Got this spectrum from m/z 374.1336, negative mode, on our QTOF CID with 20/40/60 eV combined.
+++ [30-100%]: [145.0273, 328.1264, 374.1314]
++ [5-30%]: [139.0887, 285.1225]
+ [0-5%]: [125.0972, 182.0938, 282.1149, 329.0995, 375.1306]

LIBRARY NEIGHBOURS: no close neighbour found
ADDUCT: [M+HCOO]-
NEUTRAL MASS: 329.1351
CANDIDATE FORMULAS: C15H18F3N3O2 (+0.9 ppm), C17H19N3O4 (-6.6 ppm), C13H26ClFNO3P (+9.5 ppm); 48 CHNOPSFCl formulas within 10 ppm
FORMULA: C15H18F3N3O2
PRECURSOR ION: C16H19F3N3O4-
SMILES: FC(F)(F)c1cccc(C(=O)N2CCCCC2CNC(N)=O)c1
